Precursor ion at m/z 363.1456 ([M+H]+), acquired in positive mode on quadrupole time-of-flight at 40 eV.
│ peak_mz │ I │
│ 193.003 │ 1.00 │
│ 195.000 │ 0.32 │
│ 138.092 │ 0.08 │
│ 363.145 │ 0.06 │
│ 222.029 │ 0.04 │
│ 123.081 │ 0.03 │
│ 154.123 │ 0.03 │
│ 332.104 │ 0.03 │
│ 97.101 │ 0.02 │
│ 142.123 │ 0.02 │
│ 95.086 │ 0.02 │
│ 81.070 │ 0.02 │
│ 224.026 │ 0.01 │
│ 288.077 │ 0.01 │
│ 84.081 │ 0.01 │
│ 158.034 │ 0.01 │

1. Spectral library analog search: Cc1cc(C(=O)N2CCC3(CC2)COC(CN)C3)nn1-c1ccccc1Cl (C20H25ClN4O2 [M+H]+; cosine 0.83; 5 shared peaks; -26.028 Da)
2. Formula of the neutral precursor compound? C17H22ClF3N2O
3. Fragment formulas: 222.029 C9H8ClF3N+, 193.003 C8H5ClF3+, 138.092 C8H12NO+, 123.081 C8H11O+
4. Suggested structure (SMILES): CNC(=O)CCC1CCCCN1Cc1ccc(Cl)c(C(F)(F)F)c1
